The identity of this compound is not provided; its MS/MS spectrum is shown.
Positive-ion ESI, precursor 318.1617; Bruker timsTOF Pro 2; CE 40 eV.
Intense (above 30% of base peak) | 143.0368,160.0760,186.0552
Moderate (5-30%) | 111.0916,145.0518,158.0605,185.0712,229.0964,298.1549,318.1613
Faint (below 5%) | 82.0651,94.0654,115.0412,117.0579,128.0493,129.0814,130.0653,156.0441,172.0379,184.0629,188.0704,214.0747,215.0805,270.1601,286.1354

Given [M+H]+, one obtains M = 318.1617 - 1.0073 = 317.1544 Da.
Accurate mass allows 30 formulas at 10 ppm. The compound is C17H20FN3O2 (+1.5 ppm, 9 rings plus double bonds).
Here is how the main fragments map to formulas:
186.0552 C11H8NO2+, loss of C6H13FN2
185.0712 C11H9N2O+, loss of C6H12FNO
160.0760 C10H10NO+, loss of C7H11FN2O
158.0605 C10H8NO+, loss of C7H13FN2O
143.0368 C9H5NO+, loss of C8H16FN2O
Matched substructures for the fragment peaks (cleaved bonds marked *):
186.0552 *C(=O)c1c(OC)cnc2ccccc12
160.0760 *c1c(OC)cnc2ccccc12
158.0605 *c1c(OC)cnc2ccccc12
143.0368 *Oc1cnc2ccccc2c1*
Answer: C17H20FN3O2, COc1cnc2ccccc2c1C(=O)N1CCNCC(C)(F)C1
